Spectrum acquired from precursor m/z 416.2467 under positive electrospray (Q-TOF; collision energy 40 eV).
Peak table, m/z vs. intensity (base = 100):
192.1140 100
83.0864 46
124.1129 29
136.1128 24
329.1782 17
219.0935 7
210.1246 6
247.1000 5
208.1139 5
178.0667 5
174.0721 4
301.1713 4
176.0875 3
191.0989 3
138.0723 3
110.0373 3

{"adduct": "[M+H]+", "formula": "C22H30FN5O2", "smiles": "Cc1c(C(=O)NCC(c2cccc(F)c2)N2CCOCC2)nnn1CC1CCCC1"}
